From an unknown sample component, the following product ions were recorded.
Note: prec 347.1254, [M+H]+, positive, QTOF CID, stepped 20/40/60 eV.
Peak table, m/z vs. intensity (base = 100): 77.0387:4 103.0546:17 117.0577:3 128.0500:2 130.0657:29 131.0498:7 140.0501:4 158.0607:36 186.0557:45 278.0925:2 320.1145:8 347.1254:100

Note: [M+H]+ assumed; M = 347.1254 - 1.0073 = 346.1181 Da.
Only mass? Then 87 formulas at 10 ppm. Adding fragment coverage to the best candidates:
C10H16ClFN10O 0.0 ppm, 97%
C18H14N6O2 +0.9 ppm, 100%
C12H20Cl2N8 -1.9 ppm, 95%
C10H18N8O4S +2.7 ppm, 98%
C13H15ClN10 +3.3 ppm, 100%
Coverage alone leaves C18H14N6O2 and C13H15ClN10 tied. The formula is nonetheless C18H14N6O2 (+0.9 ppm, RDBE 15).
Proposed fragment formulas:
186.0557 C11H8NO2+, loss of C7H7N5
158.0607 C10H8NO+, loss of C8H7N5O
140.0501 C10H6N+, loss of C8H9N5O2
130.0657 C9H8N+, loss of C9H7N5O2
117.0577 C8H7N+, loss of C10H8N5O2
77.0387 C6H5+, loss of C12H10N6O2
Hence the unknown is Cc1nc(-c2ccco2)ccc1C(=O)Nc1ccc(-n2cncn2)nc1, corresponding to C18H14N6O2.
